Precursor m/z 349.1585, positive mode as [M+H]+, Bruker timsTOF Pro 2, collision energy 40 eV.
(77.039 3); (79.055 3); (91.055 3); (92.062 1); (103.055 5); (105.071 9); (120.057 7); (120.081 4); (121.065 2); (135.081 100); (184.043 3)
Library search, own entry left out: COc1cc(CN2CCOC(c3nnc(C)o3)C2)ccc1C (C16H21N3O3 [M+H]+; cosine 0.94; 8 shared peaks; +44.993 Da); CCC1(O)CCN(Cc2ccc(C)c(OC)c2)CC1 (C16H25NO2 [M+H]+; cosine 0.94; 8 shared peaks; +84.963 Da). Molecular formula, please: C18H24N2O3S. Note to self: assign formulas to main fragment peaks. 135.081 C9H11O+, 120.081 C8H10N+, 120.057 C8H8O+, 105.071 C8H9+, 103.055 C8H7+. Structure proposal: O=S(N)(=O)c1ccc(C(C)N(C)Cc2ccc(C)c(OC)c2)cc1.
